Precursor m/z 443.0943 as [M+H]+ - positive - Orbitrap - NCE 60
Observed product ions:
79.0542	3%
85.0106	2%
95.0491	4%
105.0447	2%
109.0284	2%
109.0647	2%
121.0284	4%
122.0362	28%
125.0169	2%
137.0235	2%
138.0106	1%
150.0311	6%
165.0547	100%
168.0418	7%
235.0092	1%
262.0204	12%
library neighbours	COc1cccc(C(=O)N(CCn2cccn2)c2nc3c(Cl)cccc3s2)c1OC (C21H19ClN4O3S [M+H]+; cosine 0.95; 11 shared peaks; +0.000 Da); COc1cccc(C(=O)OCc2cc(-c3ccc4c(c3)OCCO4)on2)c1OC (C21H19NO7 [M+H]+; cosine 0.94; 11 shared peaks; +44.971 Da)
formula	C21H19ClN4O3S
precursor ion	C21H20ClN4O3S+
fragments	262.0204 C12H9ClN3S+, 165.0547 C9H9O3+, 121.0284 C7H5O2+, 95.0491 C6H7O+
rdbe	14
smiles	COc1cccc(C(=O)NCCc2csc3nc(-c4ccc(Cl)cc4)nn23)c1OC
